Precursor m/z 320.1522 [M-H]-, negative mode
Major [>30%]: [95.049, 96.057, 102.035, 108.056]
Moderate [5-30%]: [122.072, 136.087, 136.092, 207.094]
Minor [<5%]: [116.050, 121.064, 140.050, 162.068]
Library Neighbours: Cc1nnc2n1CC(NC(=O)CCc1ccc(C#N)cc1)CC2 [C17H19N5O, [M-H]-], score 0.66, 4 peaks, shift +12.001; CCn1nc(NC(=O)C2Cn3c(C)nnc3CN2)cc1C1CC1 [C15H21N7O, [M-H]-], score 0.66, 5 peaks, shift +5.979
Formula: C18H19N5O
Fragments: 136.087 C7H10N3-; 108.056 C5H6N3-; 102.035 C7H4N-; 96.057 C4H6N3-; 95.049 C6H7O-
Smiles: Cc1nnc2n1CC(C(=O)NC1(c3ccc(C#N)cc3)CC1)CC2
Instrument: Bruker timsTOF Pro 2
Collision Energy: 60 eV
Ccs: 183.3
